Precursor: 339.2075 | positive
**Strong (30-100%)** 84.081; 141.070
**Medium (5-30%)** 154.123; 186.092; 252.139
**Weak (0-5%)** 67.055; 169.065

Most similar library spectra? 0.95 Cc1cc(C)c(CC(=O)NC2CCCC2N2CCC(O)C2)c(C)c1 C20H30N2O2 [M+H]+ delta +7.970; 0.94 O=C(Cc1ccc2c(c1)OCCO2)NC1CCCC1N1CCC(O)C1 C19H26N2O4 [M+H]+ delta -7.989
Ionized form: [M+H]+
State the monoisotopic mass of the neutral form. 338.1994
Formula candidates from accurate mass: C21H26N2O2 (+2.4 ppm), C20H31ClO2 (-3.1 ppm), C11H24F2N8O2 (+3.5 ppm), C15H28F2N2O4 (-4.4 ppm), C14H23FN8O (+6.9 ppm); 30 CHNOPSFCl formulas within 10 ppm
What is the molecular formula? C21H26N2O2
Fragment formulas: 252.139 C17H18NO+, 186.092 C12H12NO+, 154.123 C9H16NO+, 141.070 C11H9+, 84.081 C5H10N+
Output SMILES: O=C(Cc1cccc2ccccc12)NC1CCCC1N1CCC(O)C1
Instrument: Bruker timsTOF Pro 2
CE: 40 eV
CCS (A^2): 183.5
